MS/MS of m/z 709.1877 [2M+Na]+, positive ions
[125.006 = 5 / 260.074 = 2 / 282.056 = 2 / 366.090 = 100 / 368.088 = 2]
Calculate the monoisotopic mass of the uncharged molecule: 343.0991. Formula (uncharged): C17H17N3O3S. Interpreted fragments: 125.006 C6H5OS+. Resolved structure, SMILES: COc1ccccc1C(NC(=O)c1sccc1C)c1noc(C)n1. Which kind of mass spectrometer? Bruker timsTOF Pro 2. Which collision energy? stepped 20/40/60 eV. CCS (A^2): 262.4.
